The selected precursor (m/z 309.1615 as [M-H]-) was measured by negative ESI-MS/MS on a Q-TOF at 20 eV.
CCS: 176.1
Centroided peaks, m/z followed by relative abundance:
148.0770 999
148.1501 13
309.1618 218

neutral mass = 310.1681
formula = C19H22N2O2
smiles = Cc1cccc(C)c1NCC(=O)N1CCCc2cccc(O)c21
